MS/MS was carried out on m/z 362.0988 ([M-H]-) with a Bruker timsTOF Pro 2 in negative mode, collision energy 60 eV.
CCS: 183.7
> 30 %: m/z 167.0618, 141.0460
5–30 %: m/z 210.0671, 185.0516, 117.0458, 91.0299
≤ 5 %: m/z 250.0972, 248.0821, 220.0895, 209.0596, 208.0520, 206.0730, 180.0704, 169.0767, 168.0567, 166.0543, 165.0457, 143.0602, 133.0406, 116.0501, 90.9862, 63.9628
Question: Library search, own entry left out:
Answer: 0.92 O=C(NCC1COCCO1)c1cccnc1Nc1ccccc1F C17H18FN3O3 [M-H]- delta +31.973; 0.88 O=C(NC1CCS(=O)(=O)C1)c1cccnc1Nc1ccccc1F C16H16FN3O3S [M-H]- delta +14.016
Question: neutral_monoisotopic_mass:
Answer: 363.1053
Question: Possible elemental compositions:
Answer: C10H18FN9OS2 (+0.3 ppm), C12H13F4N7O2 (-1.7 ppm), C17H18FN3O3S (+2.2 ppm), C11H19Cl2N9O (-7.9 ppm), C13H20ClFN5O2P (+9.3 ppm); 106 CHNOPSFCl formulas within 10 ppm
Question: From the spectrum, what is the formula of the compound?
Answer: C17H18FN3O3S
Question: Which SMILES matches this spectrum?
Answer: O=C(NCC1CCS(=O)(=O)C1)c1cccnc1Nc1ccccc1F
